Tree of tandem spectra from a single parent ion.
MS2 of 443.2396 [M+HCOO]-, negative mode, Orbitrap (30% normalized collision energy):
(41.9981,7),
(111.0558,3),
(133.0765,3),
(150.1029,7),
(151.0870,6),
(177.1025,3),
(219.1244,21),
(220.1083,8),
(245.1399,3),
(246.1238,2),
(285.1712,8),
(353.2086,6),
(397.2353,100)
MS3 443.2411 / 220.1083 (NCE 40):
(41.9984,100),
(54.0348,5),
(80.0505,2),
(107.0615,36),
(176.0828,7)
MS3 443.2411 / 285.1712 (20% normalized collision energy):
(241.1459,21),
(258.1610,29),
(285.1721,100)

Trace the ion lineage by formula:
C22H31N6O4-, minus C11H17N3O2 gives C11H14N3O2-
- What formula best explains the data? C21H30N6O2
- Proposed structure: Cc1cc(N2CCN(C(=O)c3n[nH]c4c3CC(C)OC4C)CC2)nc(C(C)C)n1
